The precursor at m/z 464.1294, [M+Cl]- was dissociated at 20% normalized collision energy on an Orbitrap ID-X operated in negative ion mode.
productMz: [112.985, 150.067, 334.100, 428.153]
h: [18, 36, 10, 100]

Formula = C24H20FN5O2
Groups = amide; benzene ring; pyridine; pyrazole; aryl fluoride
Smiles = c1cc(-c2nn(-c3ccccc3)cc2CC(=O)NCC(=O)Nc2cccnc2)ccc1F
